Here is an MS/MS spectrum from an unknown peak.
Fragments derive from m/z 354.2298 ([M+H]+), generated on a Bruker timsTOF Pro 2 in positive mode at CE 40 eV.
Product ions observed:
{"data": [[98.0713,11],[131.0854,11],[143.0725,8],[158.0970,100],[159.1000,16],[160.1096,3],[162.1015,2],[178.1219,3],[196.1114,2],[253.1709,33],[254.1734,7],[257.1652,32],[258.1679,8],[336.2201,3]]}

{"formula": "C20H27N5O", "groups": "alcohol; tertiary amine; nitrile; benzene ring; piperidine", "smiles": "Cn1cnnc1CC1(O)CCCN(Cc2ccccc2C(C)(C)C#N)C1"}
